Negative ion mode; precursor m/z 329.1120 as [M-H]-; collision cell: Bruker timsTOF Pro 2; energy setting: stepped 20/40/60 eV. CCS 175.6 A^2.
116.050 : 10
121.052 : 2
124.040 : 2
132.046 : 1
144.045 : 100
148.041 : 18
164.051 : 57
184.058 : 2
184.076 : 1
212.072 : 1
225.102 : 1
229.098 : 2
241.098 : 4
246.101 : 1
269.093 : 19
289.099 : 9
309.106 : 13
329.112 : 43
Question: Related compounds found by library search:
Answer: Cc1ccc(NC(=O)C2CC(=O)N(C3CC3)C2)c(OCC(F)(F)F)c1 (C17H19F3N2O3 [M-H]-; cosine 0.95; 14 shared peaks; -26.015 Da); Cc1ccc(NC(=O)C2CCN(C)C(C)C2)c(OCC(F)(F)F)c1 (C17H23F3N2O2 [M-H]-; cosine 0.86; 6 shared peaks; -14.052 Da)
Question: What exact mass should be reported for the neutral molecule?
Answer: 330.1191
Question: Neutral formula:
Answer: C15H17F3N2O3
Question: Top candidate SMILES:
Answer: C1C(=O)N(C)CC1C(=O)Nc1ccc(C)cc1OCC(F)(F)F
Question: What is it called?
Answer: 1-methyl-N-[4-methyl-2-(2,2,2-trifluoroethoxy)phenyl]-5-oxopyrrolidine-3-carboxamide
